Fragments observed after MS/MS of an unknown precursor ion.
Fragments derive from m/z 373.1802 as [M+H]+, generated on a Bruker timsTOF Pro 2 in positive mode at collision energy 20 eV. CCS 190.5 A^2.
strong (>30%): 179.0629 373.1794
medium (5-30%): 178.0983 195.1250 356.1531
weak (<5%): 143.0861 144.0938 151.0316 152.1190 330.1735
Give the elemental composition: C20H25ClN4O
Output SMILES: CC1CC1C(NC(=O)N1CCCC(c2ncc[nH]2)C1)c1ccc(Cl)cc1
